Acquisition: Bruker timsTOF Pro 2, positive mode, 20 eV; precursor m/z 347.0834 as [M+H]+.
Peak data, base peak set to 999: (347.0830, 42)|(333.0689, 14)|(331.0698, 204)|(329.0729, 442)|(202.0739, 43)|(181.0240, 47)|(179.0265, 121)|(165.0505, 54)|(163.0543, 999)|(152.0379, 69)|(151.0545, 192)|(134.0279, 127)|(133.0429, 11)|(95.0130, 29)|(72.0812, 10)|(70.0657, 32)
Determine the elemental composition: C14H19ClN2O4S
Any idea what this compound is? 2-[(4-chlorophenyl)methyl]-3-[(pyrrolidine-1-sulfonyl)amino]propanoic acid
Write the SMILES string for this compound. O=C(O)C(CNS(=O)(=O)N1CCCC1)Cc1ccc(Cl)cc1
